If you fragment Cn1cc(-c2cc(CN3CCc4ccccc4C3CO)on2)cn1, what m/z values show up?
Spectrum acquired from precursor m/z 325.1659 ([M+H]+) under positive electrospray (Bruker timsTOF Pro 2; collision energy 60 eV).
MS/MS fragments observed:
91.055 (57), 103.055 (11), 108.057 (34), 109.040 (15), 115.055 (29), 117.070 (62), 119.086 (59), 127.055 (31), 128.063 (82), 129.071 (100), 134.072 (42), 147.081 (11)
